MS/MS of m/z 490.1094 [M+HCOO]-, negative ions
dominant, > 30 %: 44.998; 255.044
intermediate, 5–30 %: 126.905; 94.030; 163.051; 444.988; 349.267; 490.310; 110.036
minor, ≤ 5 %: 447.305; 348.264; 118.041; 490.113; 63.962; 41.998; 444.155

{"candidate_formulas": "C21H20FN3O5S (+1.0 ppm), C12H21ClFN7O8 (-2.7 ppm), C13H25Cl2F4N5OS (+4.3 ppm); 135 CHNOPSFCl formulas within 5 ppm", "formula": "C21H20FN3O5S", "class": "Organoheterocyclic compounds > Pyridines and derivatives > Pyridinecarboxylic acids and derivatives", "name": "Basmisanil", "smiles": "Cc1onc(-c2ccc(F)cc2)c1COc1ccc(C(=O)N2CCS(=O)(=O)CC2)cn1", "instrument": "Orbitrap ID-X, MSn scans merged into one pseudo-MS2", "collision_energy": "merged NCE 15/20/40/60"}
